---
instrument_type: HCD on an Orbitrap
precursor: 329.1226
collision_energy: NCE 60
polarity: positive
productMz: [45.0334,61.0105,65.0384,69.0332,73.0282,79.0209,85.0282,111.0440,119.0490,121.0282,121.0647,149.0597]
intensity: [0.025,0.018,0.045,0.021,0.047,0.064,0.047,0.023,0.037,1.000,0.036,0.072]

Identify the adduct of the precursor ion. [M+H]+
Q: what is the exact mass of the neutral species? 328.1158
Proposed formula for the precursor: C15H21O8+
Annotated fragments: 149.0597 C9H9O2+; 121.0282 C7H5O2+; 85.0282 C4H5O2+; 73.0282 C3H5O2+; 65.0384 C5H5+
The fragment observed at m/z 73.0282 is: C3H5O2+
Parent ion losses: C6H12O6 (a hexose) to 149.0597
Empirical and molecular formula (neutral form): C15H20O8
In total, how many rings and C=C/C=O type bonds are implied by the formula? 6
Compound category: Fatty acyl glycosides
Substructure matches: ketone, phenol, alcohol, glycoside, benzene ring
Annotation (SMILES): O=C(CCOC1OC(CO)C(O)C(O)C1O)c1ccc(O)cc1
